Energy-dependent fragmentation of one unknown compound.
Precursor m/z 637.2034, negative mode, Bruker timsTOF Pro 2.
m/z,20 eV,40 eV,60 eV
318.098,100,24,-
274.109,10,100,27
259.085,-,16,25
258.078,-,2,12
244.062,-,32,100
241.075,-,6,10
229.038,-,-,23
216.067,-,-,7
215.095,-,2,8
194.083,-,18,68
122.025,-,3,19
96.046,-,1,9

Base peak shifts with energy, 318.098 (C16H16NO6-) first, then 244.062 (C13H10NO4-) at the top of the ramp.
Precursor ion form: [2M-H]-
Fragment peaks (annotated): 318.098 C16H16NO6-; 274.109 C15H16NO4-; 258.078 C14H12NO4-; 244.062 C13H10NO4-; 194.083 C10H12NO3-; 122.025 C6H4NO2-
Formula: C16H17NO6
Structure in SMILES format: COc1cc(C)c(C(=O)NCc2ccc(C(=O)O)o2)cc1OC
